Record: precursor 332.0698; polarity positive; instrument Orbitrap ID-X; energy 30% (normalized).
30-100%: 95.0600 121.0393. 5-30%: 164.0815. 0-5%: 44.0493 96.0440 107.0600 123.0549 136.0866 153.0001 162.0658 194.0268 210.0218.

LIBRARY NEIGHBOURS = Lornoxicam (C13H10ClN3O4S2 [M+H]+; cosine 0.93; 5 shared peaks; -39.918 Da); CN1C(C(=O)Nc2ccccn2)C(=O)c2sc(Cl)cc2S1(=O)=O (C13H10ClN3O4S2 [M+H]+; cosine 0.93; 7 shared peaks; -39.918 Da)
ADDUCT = [M+H]+
FORMULA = C15H13N3O4S
PRECURSOR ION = C15H14N3O4S+
FRAGMENTS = 164.0815 C8H10N3O+, 121.0393 C6H5N2O+, 95.0600 C5H7N2+
RDBE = 11
NAME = piroxicam
SMILES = CN1C(C(=O)Nc2ccccn2)=C(O)c2ccccc2S1(=O)=O
